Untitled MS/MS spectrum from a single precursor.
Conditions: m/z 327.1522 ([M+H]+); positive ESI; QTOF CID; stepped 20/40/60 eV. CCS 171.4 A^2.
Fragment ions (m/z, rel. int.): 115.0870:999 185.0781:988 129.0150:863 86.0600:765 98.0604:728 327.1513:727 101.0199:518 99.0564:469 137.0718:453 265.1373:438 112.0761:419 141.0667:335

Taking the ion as [M+H]+, the neutral mass is 327.1522 - 1.0073 = 326.1449 Da.
Mass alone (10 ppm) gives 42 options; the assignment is C16H20F2N2O3, error +2.2 ppm, RDBE 7.
What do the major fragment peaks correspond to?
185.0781 C10H11F2O+, loss of C6H10N2O2
129.0150 C6H3F2O+, loss of C10H18N2O2
115.0870 C5H11N2O+, loss of C11H10F2O2
101.0199 C5H3F2+, loss of C11H18N2O3
99.0564 C4H7N2O+, loss of C12H14F2O2
98.0604 C5H8NO+, loss of C11H13F2NO2
86.0600 C4H8NO+, loss of C12H13F2NO2
Which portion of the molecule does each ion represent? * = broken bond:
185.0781 *C(Oc1ccc(F)cc1F)C(C)C
129.0150 *Oc1ccc(F)cc1F
115.0870 *N1CCNC(=O)CC1
98.0604 *CCNC(=O)CC*
With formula C16H20F2N2O3, the structure that explains the spectrum is CC(C)C(Oc1ccc(F)cc1F)C(=O)N1CCNC(=O)CC1.
